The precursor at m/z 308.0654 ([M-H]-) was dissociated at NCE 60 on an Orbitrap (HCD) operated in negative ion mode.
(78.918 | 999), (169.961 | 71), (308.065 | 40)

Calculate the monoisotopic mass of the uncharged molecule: 309.0728. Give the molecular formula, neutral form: C15H20BrNO. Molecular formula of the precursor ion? C15H19BrNO-. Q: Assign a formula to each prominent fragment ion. 169.961 C6H5BrN-; 78.918 Br-. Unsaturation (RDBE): 6. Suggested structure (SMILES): O=C(CCC1CCCCC1)Nc1cccc(Br)c1. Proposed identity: N-(3-bromophenyl)-3-cyclohexylpropanamide.
